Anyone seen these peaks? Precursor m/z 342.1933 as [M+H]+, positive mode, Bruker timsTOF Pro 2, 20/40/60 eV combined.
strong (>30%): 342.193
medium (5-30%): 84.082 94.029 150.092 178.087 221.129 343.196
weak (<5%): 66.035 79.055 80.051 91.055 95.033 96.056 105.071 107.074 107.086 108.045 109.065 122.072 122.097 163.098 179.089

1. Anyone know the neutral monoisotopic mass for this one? 341.1852
2. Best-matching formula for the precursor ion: C18H24N5O2+
3. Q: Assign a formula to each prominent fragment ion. 178.087 C10H12NO2+; 150.092 C9H12NO+; 94.029 C5H4NO+
4. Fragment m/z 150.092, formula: C9H12NO+
5. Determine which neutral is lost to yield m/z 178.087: C8H12N4
6. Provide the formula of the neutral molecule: C18H23N5O2
7. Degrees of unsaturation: 10
8. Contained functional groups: amide, pyridine, piperazine, pyrimidine
9. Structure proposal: CC(C)Cc1cc(C(=O)N2CCN(c3ncccn3)CC2)cc(O)n1
